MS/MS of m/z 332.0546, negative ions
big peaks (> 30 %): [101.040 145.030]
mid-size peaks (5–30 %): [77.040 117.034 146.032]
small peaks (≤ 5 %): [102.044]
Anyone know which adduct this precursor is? [M-H]-
Formula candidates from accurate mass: C17H10F3NO3 (+1.8 ppm), C10H17ClFNO8 (-2.4 ppm), C17H13F2NO2S (-4.9 ppm); 87 CHNOPSFCl formulas within 10 ppm
Anyone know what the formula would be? C17H10F3NO3
Composition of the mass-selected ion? C17H9F3NO3-
Assign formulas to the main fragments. 145.030 C9H5O2-; 117.034 C8H5O-; 77.040 C6H5-
Connectivity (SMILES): O=C(Nc1cccc(C(F)(F)F)c1)c1cc(=O)c2ccccc2o1
Instrument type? Bruker timsTOF Pro 2
CE: 60 eV
CCS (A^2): 173.3
